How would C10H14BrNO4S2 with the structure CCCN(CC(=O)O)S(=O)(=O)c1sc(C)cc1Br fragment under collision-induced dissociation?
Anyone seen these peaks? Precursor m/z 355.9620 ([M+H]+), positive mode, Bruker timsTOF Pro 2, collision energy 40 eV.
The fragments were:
190.9163 100
174.9214 100
238.8831 70
162.9212 64
96.0033 56
109.9913 40
98.0192 33
176.9372 29
Collision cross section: 159.5
